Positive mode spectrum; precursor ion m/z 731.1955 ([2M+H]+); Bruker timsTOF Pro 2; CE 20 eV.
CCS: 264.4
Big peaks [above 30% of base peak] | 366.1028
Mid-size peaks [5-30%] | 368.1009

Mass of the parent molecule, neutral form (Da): 365.0946. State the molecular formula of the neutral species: C18H15N5O2S. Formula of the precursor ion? C36H31N10O4S2+.
